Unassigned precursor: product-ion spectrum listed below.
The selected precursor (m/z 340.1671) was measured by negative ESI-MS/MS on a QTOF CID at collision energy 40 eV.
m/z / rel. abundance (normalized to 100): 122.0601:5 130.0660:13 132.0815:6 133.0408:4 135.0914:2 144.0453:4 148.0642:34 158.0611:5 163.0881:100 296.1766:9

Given [M-H]-, one obtains M = 340.1671 + 1.0073 = 341.1744 Da.
Taking C19H23N3O3 from the 42 candidates at 10 ppm (+1.3 ppm error, RDBE 10).
Fragment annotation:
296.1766 C18H22N3O-, loss of carbon dioxide (CO2)
163.0881 C9H11N2O-, loss of C10H11NO2
158.0611 C10H8NO-, loss of C9H14N2O2
148.0642 C8H8N2O-, loss of C11H14NO2
144.0453 C9H6NO-, loss of C10H16N2O2
132.0815 C9H10N-, loss of C10H12N2O3
130.0660 C9H8N-, loss of C10H14N2O3
122.0601 C7H8NO-, loss of C12H14N2O2
Q: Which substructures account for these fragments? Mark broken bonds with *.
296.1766 *c1cccc2c1CCN(C(=O)C(C)c1c(C)nn(C)c1C)C2
163.0881 *C(=O)C(C)c1c(C)nn(C)c1C
132.0815 *c1cccc2c1CCN(*)C2
130.0660 *c1cccc2c1CCN(*)C2
Everything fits Cc1nn(C)c(C)c1C(C)C(=O)N1CCc2c(cccc2C(=O)O)C1, a C19H23N3O3 molecule.
